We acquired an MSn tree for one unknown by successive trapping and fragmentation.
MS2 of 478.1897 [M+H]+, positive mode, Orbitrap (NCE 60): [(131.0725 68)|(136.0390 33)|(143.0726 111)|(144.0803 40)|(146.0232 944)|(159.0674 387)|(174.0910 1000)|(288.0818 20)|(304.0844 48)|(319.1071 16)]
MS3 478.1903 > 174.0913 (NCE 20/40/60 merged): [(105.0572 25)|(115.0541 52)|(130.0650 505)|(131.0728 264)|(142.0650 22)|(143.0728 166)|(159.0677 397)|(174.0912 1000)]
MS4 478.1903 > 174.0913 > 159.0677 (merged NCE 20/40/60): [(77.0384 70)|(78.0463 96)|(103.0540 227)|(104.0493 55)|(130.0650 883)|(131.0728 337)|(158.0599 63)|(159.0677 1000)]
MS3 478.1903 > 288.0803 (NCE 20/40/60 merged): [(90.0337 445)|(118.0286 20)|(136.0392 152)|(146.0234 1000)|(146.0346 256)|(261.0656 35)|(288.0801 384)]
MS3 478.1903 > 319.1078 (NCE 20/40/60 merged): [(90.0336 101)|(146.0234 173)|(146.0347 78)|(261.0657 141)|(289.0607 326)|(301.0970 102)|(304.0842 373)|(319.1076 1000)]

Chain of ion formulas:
C25H28N5O3S+ -(C14H16N4O2S)-> C11H12NO+ -(CH3)-> C10H9NO+
C25H28N5O3S+ -(C11H14N2O)-> C14H14N3O2S+
C25H28N5O3S+ -(C6H13N3S)-> C19H15N2O3+
Formula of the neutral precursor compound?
C25H27N5O3S
Name:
N-(3-{[2-(5-METHOXY-1H-INDOL-3-YL)ETHYL]CARBAMOYL}PHENYL)-5-(2-METHYLPROPYL)-1,3,4-THIADIAZOLE-2-CARBOXAMIDE
Translate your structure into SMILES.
COc1ccc2[nH]cc(CCNC(=O)c3cccc(NC(=O)c4nnc(CC(C)C)s4)c3)c2c1
